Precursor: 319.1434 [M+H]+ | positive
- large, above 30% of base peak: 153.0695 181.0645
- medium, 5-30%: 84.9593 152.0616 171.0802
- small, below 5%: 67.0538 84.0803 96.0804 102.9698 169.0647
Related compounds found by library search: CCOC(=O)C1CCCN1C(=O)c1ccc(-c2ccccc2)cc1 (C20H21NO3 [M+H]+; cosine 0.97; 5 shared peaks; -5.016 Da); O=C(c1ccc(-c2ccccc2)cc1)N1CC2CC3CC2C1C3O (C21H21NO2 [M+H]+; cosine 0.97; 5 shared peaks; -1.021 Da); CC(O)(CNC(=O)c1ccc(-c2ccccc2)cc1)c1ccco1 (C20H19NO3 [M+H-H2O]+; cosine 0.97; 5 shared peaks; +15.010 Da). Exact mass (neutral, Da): 318.1368. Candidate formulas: C10H24F2N4OS2 (+0.5 ppm), C20H18N2O2 (-2.2 ppm), C9H20F2N4O6 (+3.2 ppm), C13H23FN4S2 (+4.1 ppm); 20 CHNOPSFCl formulas within 5 ppm. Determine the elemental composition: C20H18N2O2. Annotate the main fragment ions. 181.0645 C13H9O+; 153.0695 C12H9+; 152.0616 C12H8+. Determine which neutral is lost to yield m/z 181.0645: C7H10N2O. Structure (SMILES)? c1cc(-c2ccccc2)ccc1C(=O)Nc1onc2c1CCCC2. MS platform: Orbitrap ID-X. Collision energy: 60% (normalized).
